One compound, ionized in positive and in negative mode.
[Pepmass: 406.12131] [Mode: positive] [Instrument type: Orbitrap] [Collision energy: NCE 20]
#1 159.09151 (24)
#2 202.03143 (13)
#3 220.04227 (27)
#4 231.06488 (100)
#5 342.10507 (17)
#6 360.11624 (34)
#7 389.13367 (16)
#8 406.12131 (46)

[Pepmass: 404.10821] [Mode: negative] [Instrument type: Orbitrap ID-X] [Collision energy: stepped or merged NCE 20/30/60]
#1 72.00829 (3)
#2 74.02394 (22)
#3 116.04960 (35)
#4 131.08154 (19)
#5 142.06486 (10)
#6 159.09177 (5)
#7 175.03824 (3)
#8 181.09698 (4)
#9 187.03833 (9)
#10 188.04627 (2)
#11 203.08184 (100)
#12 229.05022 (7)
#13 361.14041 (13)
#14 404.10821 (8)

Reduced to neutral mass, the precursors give 405.1140 from 406.12131 as [M+H]+, 405.1155 from 404.10821 as [M-H]-.
FORMULA	C22H19N3O3S
FRAGMENTS	from the [M-H]- precursor, 203.08184 C11H11N2O2-; 159.09177 C10H11N2-; 116.04960 C8H6N-; 74.02394 C2H4NO2-; 72.00829 C2H2NO2-
SMILES	O=C(Cc1csc(-c2ccccc2)n1)NC(Cc1c[nH]c2ccccc12)C(=O)O
